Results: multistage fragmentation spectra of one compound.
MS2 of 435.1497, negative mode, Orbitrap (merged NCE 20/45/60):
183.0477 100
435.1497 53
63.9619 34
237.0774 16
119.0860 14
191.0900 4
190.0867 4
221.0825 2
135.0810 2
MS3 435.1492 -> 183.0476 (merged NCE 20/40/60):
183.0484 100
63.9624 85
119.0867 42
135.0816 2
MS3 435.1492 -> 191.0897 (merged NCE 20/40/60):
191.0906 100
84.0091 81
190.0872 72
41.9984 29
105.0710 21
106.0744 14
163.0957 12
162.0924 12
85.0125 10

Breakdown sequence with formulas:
C23H23N4O3S- -(C14H12N4O)-> C9H11O2S-
adduct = [M-H]-
formula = C23H24N4O3S
smiles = COc1ccc2nc(-c3ccc(C)c(NS(=O)(=O)c4cc(C)c(C)cc4C)c3)cn2n1
